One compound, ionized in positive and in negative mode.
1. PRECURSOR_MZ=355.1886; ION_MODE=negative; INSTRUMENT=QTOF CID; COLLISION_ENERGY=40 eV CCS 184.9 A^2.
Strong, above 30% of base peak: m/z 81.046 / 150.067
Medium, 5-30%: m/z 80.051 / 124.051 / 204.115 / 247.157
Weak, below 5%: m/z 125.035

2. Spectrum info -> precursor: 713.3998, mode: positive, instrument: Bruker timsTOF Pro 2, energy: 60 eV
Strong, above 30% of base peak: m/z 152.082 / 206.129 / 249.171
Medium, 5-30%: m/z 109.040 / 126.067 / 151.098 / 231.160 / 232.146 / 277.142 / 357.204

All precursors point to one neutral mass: 356.1959 from 355.1886 as [M-H]-, 356.1963 from 713.3998 as [2M+H]+.
Question: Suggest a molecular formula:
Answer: C18H24N6O2
Question: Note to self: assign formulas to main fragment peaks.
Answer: from the [2M+H]+ precursor, 249.171 C13H21N4O+, 232.146 C13H18N3O+, 206.129 C11H16N3O+, 152.082 C7H10N3O+, 109.040 C5H5N2O+
Question: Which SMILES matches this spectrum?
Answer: Cc1cn[nH]c1C(=O)N1CCN(C(=O)c2[nH]ncc2C)C2CCCCC21
